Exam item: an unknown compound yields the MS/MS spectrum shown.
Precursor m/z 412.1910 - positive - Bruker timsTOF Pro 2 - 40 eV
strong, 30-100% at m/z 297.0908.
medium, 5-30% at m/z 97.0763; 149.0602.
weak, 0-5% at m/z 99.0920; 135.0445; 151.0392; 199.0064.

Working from [M+H]+: M = 412.1910 - 1.0073 = 411.1837 Da.
106 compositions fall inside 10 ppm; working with C19H29N3O5S (+2.3 ppm; RDBE 7).
Top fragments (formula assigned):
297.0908 C13H17N2O4S+, loss of C6H13NO
199.0064 C8H7O4S+, loss of C11H23N3O
135.0445 C8H7O2+, loss of C11H23N3O3S
99.0920 C5H11N2+, loss of C14H19NO5S
97.0763 C5H9N2+, loss of C14H21NO5S
Explained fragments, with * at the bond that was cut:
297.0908 *CN1CCN(S(=O)(=O)c2ccc3c(c2)OCCO3)CC1
199.0064 *S(=O)(=O)c1ccc2c(c1)OCCO2
135.0445 *c1ccc2c(c1)OCCO2
99.0920 *CN1CCN(*)CC1
Confirmed: CCC(CC)NC(=O)CN1CCN(S(=O)(=O)c2ccc3c(c2)OCCO3)CC1 (C19H29N3O5S).
